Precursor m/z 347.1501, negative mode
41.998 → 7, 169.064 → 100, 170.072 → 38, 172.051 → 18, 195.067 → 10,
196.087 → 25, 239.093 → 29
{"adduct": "[M-H]-", "formula": "C20H20N4O2", "fragments": "239.093 C13H11N4O-; 195.067 C11H7N4-; 170.072 C10H8N3-; 169.064 C10H7N3-; 41.998 CNO-", "rdbe": "13", "smiles": "CC(NC(=O)c1ccc(Nc2ncccn2)cc1)C(O)c1ccccc1", "instrument": "Orbitrap ID-X", "collision_energy": "60% (normalized)"}
